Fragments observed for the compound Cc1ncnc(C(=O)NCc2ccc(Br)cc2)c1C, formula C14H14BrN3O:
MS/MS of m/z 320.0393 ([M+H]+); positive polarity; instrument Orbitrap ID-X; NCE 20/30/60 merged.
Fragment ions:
89.0382 4 C7H5+
90.0460 12 C7H6+
109.0757 9 C6H9N2+
168.9647 100 C7H6Br+
180.9843 4
320.0399 20 C14H15BrN3O+
